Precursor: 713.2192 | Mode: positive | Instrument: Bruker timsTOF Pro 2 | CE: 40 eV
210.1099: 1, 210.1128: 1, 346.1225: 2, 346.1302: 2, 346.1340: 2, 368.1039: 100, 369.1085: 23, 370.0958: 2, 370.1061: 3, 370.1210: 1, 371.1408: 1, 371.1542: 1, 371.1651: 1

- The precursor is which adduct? [2M+Na]+
- Calc. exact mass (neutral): 345.1147
- Based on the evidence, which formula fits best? C17H19N3O3S
- Top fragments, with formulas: 368.1039 C17H19N3NaO3S+
- Molecular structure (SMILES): CCn1c2ccccc2c2cc(NC(=O)CNS(C)(=O)=O)ccc21
